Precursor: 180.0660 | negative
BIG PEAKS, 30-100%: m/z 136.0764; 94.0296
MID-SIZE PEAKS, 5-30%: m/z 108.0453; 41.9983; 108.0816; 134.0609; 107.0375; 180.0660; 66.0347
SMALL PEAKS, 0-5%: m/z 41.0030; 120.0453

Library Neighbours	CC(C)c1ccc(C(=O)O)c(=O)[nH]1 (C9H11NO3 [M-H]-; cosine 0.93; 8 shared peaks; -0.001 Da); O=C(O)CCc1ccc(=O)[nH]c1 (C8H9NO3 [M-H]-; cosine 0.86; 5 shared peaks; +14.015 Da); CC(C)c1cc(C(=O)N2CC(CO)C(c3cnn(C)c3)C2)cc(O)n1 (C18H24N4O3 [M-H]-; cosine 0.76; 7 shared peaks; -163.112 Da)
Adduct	[M-H]-
Candidate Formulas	C4H12ClN5O (+1.3 ppm), C7H13F2NS (-2.2 ppm), C9H11NO3 (-3.4 ppm)
Formula	C9H11NO3
Precursor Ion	C9H10NO3-
Neutral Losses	CO2 (carbon dioxide) to 136.0764
Diagnostic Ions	41.9983 = cyanate
Smiles	O=C(O)c1cc(C(C)C)[nH]c(=O)c1
Instrument	Orbitrap ID-X, MSn scans merged into one pseudo-MS2
Collision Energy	NCE 20/30/40/60 merged
